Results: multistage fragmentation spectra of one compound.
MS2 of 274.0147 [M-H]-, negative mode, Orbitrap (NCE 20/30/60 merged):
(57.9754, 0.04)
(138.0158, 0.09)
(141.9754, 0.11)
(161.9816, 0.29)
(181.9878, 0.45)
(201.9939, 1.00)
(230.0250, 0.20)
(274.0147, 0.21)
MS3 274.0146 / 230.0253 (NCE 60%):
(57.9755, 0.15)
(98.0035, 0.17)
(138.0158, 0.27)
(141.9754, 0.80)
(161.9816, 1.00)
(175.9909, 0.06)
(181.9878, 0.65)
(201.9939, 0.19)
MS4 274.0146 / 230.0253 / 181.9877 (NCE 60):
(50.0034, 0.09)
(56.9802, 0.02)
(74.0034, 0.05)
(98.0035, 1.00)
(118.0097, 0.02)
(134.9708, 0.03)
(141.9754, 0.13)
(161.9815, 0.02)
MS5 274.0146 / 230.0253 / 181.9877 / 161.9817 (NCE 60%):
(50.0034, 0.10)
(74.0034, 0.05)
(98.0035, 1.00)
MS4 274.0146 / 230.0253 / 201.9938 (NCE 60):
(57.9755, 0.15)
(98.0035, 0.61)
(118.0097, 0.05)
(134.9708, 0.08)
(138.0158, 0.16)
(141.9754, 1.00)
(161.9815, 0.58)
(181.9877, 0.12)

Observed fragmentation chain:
C11H7F3NO2S-, minus CO2 gives C10H7F3NS-, minus C2H5F gives C8H2F2NS-, minus FH gives C8HFNS-
C11H7F3NO2S-, minus CO2 gives C10H7F3NS-, minus C2H4 gives C8H3F3NS-
1. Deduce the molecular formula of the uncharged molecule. C11H8F3NO2S
2. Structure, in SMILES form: O=C(O)CCc1nc2cc(C(F)(F)F)ccc2s1
